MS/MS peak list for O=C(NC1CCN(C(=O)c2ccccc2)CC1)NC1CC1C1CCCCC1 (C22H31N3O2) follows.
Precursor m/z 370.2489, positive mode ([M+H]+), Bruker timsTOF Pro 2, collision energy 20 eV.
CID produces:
BIG PEAKS: 140.144 / 205.134 / 231.113 / 370.250
MID-SIZE PEAKS: 81.070 / 105.034 / 123.117 / 188.108
CCS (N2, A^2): 198.3
